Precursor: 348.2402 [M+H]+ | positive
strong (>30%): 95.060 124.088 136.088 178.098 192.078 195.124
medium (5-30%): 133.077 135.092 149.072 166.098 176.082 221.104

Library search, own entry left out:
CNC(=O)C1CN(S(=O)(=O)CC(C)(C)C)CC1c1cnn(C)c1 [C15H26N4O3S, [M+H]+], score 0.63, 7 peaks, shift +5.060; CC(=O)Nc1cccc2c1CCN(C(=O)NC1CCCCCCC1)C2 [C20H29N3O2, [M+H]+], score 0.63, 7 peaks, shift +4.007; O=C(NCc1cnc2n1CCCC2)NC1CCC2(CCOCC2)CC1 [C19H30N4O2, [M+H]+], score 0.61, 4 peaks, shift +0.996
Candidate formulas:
C18H29N5O2 (+2.3 ppm), C17H33NO6 (+6.2 ppm), C15H33N5O2S (-7.4 ppm), C13H27F2N9 (-8.1 ppm); 13 CHNOPSFCl formulas within 10 ppm
Proposed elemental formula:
C18H29N5O2
Proposed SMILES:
Cn1cc(C2CN(C(=O)NC3CCCC(C)(C)C3)CC2C(N)=O)cn1
Instrument:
Bruker timsTOF Pro 2
Energy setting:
40 eV
Collision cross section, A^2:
193.2
